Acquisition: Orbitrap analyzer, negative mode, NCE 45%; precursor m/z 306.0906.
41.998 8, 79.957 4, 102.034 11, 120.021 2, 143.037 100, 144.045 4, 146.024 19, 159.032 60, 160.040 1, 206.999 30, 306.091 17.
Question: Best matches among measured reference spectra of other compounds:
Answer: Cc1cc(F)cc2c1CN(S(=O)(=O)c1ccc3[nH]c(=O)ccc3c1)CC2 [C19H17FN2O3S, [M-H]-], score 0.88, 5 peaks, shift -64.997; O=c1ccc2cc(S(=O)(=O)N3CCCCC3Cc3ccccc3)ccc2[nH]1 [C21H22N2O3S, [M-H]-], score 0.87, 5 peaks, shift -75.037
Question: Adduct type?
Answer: [M-H]-
Question: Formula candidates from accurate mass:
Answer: C8H18N7O2PS (-0.5 ppm), C11H21ClF3NOS (-1.9 ppm), C14H20ClF2NS (+1.9 ppm), C14H17N3O3S (-3.9 ppm), C10H19ClN5O2P (+4.5 ppm); 24 CHNOPSFCl formulas within 5 ppm
Question: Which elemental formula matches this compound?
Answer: C14H17N3O3S
Question: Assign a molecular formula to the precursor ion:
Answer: C14H16N3O3S-
Question: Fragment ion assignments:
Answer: 206.999 C9H5NO3S-, 79.957 O3S-, 41.998 CNO-
Question: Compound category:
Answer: Organoheterocyclic compounds > Isoquinolines and derivatives > Isoquinolones and derivatives
Question: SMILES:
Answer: O=c1[nH]ccc2c(S(=O)(=O)N3CCCNCC3)cccc12
Question: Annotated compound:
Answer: Hydroxyfasudil
